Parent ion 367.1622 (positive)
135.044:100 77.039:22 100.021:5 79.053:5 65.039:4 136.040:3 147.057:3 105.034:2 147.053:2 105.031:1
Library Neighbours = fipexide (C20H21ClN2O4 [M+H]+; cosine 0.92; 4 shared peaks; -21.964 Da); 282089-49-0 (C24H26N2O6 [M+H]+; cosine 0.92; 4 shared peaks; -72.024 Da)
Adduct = [M+Na]+
Neutral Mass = 344.1736
Candidate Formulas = C13H25N6O3P (+1.2 ppm), C19H24N2O4 (-1.8 ppm), C22H26ClF (+6.6 ppm); 53 CHNOPSFCl formulas within 10 ppm
Formula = C19H24N2O4
Fragments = 135.044 C8H7O2+, 77.039 C6H5+, 65.039 C5H5+
Diagnostic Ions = 77.039 = phenyl
Smiles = O=C1CCN(C(=O)C2(c3ccc4c(c3)OCO4)CCCCC2)CCN1
Instrument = Bruker timsTOF Pro 2
Collision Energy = 60 eV
Ccs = 184.5
